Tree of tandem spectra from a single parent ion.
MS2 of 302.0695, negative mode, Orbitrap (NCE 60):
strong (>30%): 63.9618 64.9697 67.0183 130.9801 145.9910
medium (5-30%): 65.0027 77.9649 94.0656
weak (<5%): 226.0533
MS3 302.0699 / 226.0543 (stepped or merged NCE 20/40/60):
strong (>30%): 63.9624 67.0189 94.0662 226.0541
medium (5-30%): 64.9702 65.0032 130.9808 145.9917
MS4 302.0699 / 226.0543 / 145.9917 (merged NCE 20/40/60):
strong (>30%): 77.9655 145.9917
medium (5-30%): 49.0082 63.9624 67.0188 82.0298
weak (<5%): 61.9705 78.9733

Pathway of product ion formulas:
C12H16NO6S-, minus C2H4O3 gives C10H12NO3S-, minus C6H8 gives C4H4NO3S-
adduct	[M-H]-
formula	C12H17NO6S
smiles	COCC1(C(=O)O)CCN(S(=O)(=O)c2ccoc2)CC1
